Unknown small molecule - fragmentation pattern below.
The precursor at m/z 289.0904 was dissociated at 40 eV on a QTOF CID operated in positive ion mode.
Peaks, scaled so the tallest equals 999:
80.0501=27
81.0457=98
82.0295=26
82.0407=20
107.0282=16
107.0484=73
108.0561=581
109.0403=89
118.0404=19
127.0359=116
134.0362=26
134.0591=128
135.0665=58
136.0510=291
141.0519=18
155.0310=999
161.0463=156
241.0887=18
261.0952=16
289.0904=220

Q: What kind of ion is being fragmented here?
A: [M+H]+
Q: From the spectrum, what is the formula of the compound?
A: C14H10F2N4O
Q: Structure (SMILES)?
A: c1c(NC(=O)c2cc(C)c(F)cc2F)ccc2nncn12
Q: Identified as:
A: 2,4-difluoro-5-methyl-N-{[1,2,4]triazolo[4,3-a]pyridin-6-yl}benzamide
